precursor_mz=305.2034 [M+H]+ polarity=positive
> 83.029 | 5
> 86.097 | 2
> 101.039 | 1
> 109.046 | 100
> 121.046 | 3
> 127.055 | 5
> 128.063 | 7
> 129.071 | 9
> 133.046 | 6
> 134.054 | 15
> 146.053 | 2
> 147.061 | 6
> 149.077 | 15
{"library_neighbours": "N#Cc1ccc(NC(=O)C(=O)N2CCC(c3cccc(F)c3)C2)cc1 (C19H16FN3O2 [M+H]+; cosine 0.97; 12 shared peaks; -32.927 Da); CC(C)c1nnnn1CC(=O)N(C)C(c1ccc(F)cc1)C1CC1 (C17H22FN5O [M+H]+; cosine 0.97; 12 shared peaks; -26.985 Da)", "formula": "C18H25FN2O", "fragments": "149.077 C10H10F+, 147.061 C10H8F+, 134.054 C9H7F+, 133.046 C9H6F+, 121.046 C8H6F+, 109.046 C7H6F+", "rdbe": "7", "groups": "amide; secondary amine; benzene ring; piperidine; aryl fluoride", "smiles": "CC(NC1CC(c2ccccc2F)C1)C(=O)N1CCCCC1", "instrument": "Bruker timsTOF Pro 2", "collision_energy": "60 eV", "ccs": "177.4"}
